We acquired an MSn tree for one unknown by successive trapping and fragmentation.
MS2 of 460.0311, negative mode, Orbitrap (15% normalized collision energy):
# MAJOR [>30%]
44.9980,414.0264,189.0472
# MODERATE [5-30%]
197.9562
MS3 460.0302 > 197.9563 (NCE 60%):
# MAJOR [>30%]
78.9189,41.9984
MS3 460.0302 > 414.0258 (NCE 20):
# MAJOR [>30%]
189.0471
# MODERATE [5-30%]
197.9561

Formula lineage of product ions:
C20H16BrFN3O4- -(C13H11FN2O3)-> C7H5BrNO-
C20H16BrFN3O4- -(CH2O2)-> C19H14BrFN3O2-
Question: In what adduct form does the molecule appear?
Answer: [M+HCOO]-
Question: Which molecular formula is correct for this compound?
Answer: C19H15BrFN3O2
Question: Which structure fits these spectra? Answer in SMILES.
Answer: c1(-c2ccc(F)cc2)ccc(=O)n(CCNC(=O)c2cccc(Br)c2)n1
